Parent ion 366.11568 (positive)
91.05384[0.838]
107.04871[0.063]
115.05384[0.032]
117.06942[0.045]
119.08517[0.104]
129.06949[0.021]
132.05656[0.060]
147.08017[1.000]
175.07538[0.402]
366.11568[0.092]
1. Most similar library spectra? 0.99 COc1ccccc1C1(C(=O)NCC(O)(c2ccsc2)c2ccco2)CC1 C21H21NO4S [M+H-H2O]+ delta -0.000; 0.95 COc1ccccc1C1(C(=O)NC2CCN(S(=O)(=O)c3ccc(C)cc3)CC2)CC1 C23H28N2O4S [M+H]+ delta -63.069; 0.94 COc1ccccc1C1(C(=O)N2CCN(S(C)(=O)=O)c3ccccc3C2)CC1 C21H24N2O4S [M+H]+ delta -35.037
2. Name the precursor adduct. [M+H-H2O]+
3. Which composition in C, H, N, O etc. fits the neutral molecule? C21H21NO4S
4. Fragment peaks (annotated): 175.07538 C11H11O2+; 147.08017 C10H11O+; 91.05384 C7H7+
5. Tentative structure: COc1ccccc1C1(C(=O)NCC(O)(c2ccoc2)c2cccs2)CC1
6. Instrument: Orbitrap ID-X
7. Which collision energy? stepped or merged NCE 20/30/60
